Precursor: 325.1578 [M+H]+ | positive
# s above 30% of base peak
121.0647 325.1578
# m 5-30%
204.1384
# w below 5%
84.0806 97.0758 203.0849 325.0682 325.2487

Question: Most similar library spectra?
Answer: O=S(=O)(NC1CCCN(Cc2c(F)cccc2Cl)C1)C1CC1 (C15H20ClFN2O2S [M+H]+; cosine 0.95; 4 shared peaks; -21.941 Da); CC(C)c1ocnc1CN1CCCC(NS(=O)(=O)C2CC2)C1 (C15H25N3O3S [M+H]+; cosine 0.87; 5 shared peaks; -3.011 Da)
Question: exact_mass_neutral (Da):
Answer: 324.1508
Question: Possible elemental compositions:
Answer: C14H26F2N2S2 (-0.1 ppm), C15H26ClFO4 (+0.5 ppm), C16H24N2O3S (-0.7 ppm), C9H21FN8O2S (+4.0 ppm), C17H25O4P (+4.6 ppm); 20 CHNOPSFCl formulas within 5 ppm
Question: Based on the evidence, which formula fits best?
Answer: C16H24N2O3S
Question: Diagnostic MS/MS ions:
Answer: 84.0806 = tetrahydropyridinium (piperidine type)
Question: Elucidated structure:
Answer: COc1cccc(CN2CCCC(NS(=O)(=O)C3CC3)C2)c1
Question: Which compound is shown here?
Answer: N-{1-[(3-methoxyphenyl)methyl]piperidin-3-yl}cyclopropanesulfonamide
Question: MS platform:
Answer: Orbitrap ID-X
Question: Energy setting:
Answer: 20% (normalized)
